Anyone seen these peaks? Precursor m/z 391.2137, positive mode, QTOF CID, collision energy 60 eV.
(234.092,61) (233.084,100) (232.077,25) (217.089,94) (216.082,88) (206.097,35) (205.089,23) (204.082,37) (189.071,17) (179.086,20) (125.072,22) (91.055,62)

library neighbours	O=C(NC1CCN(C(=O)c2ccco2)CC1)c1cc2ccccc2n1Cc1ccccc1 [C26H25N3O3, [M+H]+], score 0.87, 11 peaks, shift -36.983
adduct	[M+H]+
candidate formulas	C16H32F2O8 (-0.3 ppm), C12H31FN6O5S (+0.9 ppm), C23H26N4O2 (+2.2 ppm), C18H27ClN8 (+4.4 ppm), C28H26N2 (-8.1 ppm); 75 CHNOPSFCl formulas within 10 ppm
formula	C23H26N4O2
precursor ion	C23H27N4O2+
fragments	217.089 C16H11N+, 216.082 C16H10N+, 91.055 C7H7+
smiles	c12ccccc1n(Cc1ccccc1)c(C(=O)N1CCN(CC(=O)NC)CC1)c2
